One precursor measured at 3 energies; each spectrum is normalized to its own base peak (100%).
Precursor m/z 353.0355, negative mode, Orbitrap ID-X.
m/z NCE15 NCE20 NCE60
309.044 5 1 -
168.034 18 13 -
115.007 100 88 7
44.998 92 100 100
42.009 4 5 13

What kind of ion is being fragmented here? [M+HCOO]-. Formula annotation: C8H8N10S2. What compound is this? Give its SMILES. Cn1nnnc1Sc1ccc(Sc2nnnn2C)nn1.
